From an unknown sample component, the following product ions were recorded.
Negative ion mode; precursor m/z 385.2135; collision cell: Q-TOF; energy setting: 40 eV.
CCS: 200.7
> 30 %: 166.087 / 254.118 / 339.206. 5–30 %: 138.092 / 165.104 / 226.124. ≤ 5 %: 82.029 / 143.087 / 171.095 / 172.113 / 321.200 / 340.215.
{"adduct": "[M+HCOO]-", "neutral_losses": "CH2O2 (formic acid from the adduct) to 339.206", "formula": "C21H28N2O2", "rdbe": "9", "groups": "amide, benzene ring", "smiles": "O=C(CCC(=O)NC1CCCC1)NCC1C2CCc3ccccc3C21"}
